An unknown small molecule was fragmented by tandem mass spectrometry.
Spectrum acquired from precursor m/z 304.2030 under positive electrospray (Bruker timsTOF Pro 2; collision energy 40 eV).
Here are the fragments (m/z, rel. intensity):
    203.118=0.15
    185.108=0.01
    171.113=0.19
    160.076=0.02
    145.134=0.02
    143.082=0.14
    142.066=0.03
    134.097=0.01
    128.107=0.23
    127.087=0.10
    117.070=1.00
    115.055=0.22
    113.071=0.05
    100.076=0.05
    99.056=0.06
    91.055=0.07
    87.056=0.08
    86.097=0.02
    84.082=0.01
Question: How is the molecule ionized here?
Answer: [M+H]+
Question: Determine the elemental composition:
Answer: C17H25N3O2
Question: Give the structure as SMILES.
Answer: O=C(NCCN1CCCOCC1)NCC1Cc2ccccc21
